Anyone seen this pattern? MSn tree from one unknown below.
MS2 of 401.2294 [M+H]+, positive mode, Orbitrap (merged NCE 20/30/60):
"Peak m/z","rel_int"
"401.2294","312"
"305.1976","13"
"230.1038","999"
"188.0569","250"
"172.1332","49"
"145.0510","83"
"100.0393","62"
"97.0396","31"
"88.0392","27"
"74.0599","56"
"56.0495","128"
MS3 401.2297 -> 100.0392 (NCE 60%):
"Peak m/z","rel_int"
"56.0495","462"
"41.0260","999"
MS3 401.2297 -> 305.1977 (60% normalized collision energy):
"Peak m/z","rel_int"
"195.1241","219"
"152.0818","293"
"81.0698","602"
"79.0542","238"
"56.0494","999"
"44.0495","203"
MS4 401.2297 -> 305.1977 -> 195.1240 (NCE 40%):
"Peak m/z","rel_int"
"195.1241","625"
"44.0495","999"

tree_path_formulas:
C20H29N6O3+ -(C16H23N5O)-> C4H6NO2+
C20H29N6O3+ -(C4H4N2O)-> C16H25N4O2+ -(C7H10O)-> C9H15N4O+
Formula: C20H28N6O3
Smiles: CC(C)c1cc(NC(=O)N2CCOC3(CCOCC3)CC2)n(-c2ncccn2)n1
